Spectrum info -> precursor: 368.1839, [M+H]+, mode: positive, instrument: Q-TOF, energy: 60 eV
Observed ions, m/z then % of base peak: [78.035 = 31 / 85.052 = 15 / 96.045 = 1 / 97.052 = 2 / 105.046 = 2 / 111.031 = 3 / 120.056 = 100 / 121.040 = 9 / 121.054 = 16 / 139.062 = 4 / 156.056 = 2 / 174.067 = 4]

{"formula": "C18H21N7O2", "groups": "amide; pyridine", "smiles": "O=C(CCc1nc(-c2ccccn2)no1)Nc1ncn(C2CCCCC2)n1"}
